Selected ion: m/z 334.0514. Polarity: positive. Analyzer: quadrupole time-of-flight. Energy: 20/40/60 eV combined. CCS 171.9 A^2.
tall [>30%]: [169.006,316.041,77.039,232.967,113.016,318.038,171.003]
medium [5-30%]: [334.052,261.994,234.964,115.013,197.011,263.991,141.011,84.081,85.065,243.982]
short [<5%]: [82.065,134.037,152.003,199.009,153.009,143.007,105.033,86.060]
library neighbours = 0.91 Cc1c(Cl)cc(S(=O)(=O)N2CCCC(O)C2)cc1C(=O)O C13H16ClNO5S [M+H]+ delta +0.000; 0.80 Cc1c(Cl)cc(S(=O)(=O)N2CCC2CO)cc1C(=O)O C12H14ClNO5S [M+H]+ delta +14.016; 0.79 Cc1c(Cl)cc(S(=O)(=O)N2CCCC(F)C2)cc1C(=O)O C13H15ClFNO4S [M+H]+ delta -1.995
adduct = [M+H]+
neutral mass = 333.0438
candidate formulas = C13H16ClNO5S (+1.1 ppm), C9H6F3N7O4 (+2.4 ppm), C17H8ClN5O (+7.2 ppm); 92 CHNOPSFCl formulas within 10 ppm
formula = C13H16ClNO5S
diagnostic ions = 77.039 = phenyl
name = rac-3-chloro-5-{[(2R,3R)-3-hydroxy-2-methylpyrrolidin-1-yl]sulfonyl}-2-methylbenzoic acid
smiles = Cc1c(Cl)cc(S(=O)(=O)N2CCC(O)C2C)cc1C(=O)O
